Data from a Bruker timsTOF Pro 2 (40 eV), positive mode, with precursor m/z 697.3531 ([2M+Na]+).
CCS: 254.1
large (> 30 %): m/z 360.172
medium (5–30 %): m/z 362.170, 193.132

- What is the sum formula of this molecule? C17H27N3O2S
- Which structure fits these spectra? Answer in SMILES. CC(Cc1cccs1)NC(=O)N1CCC(CC(=O)N(C)C)CC1
- Name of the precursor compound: 4-[(dimethylcarbamoyl)methyl]-N-[1-(thiophen-2-yl)propan-2-yl]piperidine-1-carboxamide
